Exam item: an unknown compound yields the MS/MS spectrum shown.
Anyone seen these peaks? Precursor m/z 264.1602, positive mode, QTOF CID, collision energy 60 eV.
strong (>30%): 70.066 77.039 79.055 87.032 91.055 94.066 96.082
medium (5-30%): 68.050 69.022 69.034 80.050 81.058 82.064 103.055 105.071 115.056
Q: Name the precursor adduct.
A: [M+H]+
Q: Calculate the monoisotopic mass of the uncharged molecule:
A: 263.1521
Q: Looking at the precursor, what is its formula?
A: C15H22NO3+
Q: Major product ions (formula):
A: 96.082 C6H10N+, 94.066 C6H8N+, 77.039 C6H5+
Q: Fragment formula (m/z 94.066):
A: C6H8N+
Q: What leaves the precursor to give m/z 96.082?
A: C9H12O3
Q: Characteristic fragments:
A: 77.039 = phenyl, 70.066 = pyrrolinium (proline/pyrrolidine immonium)
Q: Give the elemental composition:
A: C15H21NO3
Q: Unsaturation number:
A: 6
Q: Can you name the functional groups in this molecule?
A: carboxylic acid; tertiary amine; benzene ring; pyrrolidine
Q: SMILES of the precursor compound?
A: Cc1ccc(C)cc1OCCN1CCC(C(=O)O)C1
Q: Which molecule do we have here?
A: 1-[2-(2,5-dimethylphenoxy)ethyl]pyrrolidine-3-carboxylic acid
